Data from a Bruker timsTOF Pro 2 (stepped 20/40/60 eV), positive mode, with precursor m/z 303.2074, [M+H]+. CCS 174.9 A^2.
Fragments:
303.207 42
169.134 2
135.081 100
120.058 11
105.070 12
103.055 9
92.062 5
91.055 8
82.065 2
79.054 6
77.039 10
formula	C18H26N2O2
smiles	COc1cc(CN2CCC(NC(=O)C3CC3)CC2)ccc1C
